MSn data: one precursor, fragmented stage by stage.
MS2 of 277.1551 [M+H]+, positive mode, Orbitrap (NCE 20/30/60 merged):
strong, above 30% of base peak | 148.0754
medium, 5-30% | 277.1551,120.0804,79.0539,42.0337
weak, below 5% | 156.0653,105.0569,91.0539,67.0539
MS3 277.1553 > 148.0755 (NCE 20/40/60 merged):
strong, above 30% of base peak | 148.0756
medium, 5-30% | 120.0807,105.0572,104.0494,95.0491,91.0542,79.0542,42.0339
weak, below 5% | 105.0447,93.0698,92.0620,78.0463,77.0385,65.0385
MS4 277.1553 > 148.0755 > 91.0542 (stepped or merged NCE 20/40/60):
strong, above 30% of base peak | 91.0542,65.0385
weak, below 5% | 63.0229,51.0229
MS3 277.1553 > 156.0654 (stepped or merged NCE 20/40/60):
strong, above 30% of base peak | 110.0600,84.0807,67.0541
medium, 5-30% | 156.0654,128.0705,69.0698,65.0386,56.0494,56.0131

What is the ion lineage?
C15H21N2O3+ -(C6H11NO2)-> C9H10NO+ -(C2H3NO)-> C7H7+
C15H21N2O3+ -(C8H11N)-> C7H10NO3+
1. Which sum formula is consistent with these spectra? C15H20N2O3
2. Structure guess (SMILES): CN(C)c1ccc(C(=O)N2CCC(C(=O)O)CC2)cc1
